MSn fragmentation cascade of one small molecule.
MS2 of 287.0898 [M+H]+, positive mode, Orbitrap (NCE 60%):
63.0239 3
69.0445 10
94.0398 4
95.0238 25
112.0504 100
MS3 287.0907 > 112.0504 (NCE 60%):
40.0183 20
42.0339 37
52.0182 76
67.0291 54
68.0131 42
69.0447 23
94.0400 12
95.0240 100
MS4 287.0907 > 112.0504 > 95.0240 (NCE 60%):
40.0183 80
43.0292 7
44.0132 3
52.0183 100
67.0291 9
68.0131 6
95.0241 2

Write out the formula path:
C9H12FN6O4+ -(C5H6FN3O3)-> C4H6N3O+ -(H3N)-> C4H3N2O+
{"formula": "C9H11FN6O4", "name": "Azvudine", "smiles": "[N-]=[N+]=NC1(CO)OC(n2ccc(N)nc2=O)C(F)C1O"}
